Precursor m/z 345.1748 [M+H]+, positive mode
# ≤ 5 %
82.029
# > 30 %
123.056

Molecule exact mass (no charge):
344.1671
Candidate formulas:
C19H30Cl2O (+0.4 ppm), C18H24N4OS (+1.3 ppm), C12H27Cl2FN6 (+4.9 ppm); 50 CHNOPSFCl formulas within 10 ppm
Elemental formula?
C18H24N4OS
Connectivity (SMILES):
Cc1ccc(CN2CCSCC2)cc1NC(=O)c1cnn(C)c1C
Instrument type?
Bruker timsTOF Pro 2
Energy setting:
60 eV
Collision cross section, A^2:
188.8
